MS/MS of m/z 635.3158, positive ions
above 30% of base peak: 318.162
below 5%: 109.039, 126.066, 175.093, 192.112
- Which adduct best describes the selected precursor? [2M+H]+
- Determine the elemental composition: C17H20FN3O2
- Sum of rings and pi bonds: 9
- SMILES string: Cn1cnc(C(=O)NCC2(c3ccc(F)cc3)CCOCC2)c1
- MS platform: Bruker timsTOF Pro 2
- Which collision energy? 40 eV
- CCS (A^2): 251.5
